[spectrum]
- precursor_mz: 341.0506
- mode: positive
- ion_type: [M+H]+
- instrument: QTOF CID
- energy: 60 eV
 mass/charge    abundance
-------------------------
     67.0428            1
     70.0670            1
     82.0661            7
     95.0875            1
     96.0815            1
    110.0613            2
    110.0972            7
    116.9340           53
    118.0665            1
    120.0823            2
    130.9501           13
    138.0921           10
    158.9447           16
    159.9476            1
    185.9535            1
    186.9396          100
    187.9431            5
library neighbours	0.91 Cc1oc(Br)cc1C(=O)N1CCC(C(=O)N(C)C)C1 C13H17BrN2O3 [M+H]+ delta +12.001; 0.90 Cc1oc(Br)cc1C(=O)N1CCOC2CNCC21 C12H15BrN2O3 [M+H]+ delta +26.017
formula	C14H17BrN2O3
groups	amide, lactam, piperidine, furan, aryl bromide
smiles	Cc1oc(Br)cc1C(=O)NC1CC2CCCCN2C1=O
